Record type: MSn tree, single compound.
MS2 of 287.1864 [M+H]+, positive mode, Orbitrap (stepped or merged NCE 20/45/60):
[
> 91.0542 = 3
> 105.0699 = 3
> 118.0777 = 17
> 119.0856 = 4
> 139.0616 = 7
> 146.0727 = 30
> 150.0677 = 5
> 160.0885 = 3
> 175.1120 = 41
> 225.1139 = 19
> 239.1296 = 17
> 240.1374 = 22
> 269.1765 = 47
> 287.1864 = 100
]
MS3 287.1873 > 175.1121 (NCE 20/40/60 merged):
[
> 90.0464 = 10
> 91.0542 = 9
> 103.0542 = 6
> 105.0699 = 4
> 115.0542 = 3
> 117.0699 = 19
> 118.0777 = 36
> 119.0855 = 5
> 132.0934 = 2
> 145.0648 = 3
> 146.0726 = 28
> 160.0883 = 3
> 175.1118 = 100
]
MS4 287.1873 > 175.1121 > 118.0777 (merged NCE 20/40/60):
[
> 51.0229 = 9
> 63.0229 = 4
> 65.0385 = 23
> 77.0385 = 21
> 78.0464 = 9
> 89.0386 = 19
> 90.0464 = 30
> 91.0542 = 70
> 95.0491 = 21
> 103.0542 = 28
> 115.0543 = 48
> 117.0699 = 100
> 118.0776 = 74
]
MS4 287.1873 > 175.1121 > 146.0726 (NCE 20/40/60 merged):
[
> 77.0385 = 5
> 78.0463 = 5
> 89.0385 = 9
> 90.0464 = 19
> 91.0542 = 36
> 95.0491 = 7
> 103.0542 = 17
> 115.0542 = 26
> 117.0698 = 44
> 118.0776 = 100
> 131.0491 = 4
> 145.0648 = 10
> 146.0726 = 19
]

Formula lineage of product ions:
C16H23N4O+ -(C4H8N4)-> C12H15O+ -(C3H5O)-> C9H10+
C16H23N4O+ -(C4H8N4)-> C12H15O+ -(C2H5)-> C10H10O+
Formula	C16H22N4O
Smiles	CCC(C)(C)c1ccc(C(=O)Nc2nc(C)n(C)n2)cc1
